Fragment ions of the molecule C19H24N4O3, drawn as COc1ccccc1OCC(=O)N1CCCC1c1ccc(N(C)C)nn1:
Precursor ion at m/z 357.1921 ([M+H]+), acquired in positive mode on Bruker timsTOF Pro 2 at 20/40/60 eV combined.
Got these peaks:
106.0655; 3 = C7H8N+ / 118.0525; 3 = C7H6N2+ / 131.0606; 4 = C8H7N2+ / 132.0678; 4 = C8H8N2+ / 132.0802; 2 = C9H10N+ / 133.0767; 10 = C8H9N2+ / 137.0955; 8 / 146.0721; 2 = C8H8N3+ / 160.0873; 4 = C9H10N3+ / 161.0946; 16 / 174.1026; 9 = C10H12N3+ / 176.1188; 80 = C10H14N3+ / 190.0973; 2 = C10H12N3O+ / 233.1404; 13 = C12H17N4O+ / 357.1928; 100 = C19H25N4O3+.
Collision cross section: 262.3
